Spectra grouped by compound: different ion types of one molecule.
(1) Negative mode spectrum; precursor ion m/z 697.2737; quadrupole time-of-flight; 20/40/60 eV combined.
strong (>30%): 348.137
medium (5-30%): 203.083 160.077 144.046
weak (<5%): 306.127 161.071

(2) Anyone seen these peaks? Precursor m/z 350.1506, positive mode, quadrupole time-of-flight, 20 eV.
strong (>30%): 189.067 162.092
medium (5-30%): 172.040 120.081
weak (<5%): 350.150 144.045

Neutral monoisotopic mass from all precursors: 349.1405 from 697.2737 as [2M-H]-; 349.1433 from 350.1506 as [M+H]+.
What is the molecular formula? C20H19N3O3
Assign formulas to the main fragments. from the [M+H]+ precursor, 189.067 C10H9N2O2+, 172.040 C10H6NO2+, 162.092 C10H12NO+, 120.081 C8H10N+
Proposed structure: c1c(C(=O)NC(C)c2cccc(NC(C)=O)c2)[nH]c(=O)c2ccccc12
